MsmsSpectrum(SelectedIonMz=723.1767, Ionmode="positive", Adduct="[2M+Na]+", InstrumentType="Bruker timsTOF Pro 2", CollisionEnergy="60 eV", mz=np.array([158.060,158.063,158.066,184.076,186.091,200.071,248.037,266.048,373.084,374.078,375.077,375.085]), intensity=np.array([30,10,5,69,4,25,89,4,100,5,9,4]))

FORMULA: C16H18N2O5S
FRAGMENTS: 248.037 C12H10NO3S+; 186.091 C12H12NO+
RDBE: 9
SMILES: CC(=O)Nc1ccc(S(=O)(=O)N(C)CCC(=O)O)c2ccccc12
